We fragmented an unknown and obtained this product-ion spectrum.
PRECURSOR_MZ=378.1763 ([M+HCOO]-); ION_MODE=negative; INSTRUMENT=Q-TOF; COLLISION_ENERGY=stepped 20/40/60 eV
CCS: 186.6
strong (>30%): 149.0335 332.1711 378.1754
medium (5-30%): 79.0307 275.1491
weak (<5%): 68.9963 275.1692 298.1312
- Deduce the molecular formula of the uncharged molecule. C14H22F3N5O
- Predicted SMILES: CNC(=O)NCC1CCCCN1Cc1cc(C(F)(F)F)nn1C
